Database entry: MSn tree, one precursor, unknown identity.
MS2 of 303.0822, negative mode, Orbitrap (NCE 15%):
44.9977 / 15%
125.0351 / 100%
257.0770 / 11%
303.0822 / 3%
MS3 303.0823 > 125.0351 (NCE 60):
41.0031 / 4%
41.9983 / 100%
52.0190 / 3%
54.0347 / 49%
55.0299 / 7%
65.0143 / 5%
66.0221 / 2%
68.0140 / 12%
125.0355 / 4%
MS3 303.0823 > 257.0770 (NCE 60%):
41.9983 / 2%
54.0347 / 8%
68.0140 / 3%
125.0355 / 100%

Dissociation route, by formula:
C11H15N2O8- -(C6H10O6)-> C5H5N2O2-
C11H15N2O8- -(CH2O2)-> C10H13N2O6-
{"adduct": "[M+HCOO]-", "formula": "C10H14N2O6", "name": "3-Methyluridine", "smiles": "Cn1c(=O)ccn(C2OC(CO)C(O)C2O)c1=O"}
